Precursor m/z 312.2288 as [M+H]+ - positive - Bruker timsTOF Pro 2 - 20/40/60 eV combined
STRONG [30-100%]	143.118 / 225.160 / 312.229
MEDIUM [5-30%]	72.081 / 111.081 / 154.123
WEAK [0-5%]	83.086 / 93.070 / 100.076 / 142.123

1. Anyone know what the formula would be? C16H29N3O3
2. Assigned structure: CC(C)NC(=O)CN(C)CC(=O)N1CCC2(CCCOC2)C1
3. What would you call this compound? 2-[methyl(2-{7-oxa-2-azaspiro[4.5]decan-2-yl}-2-oxoethyl)amino]-N-(propan-2-yl)acetamide
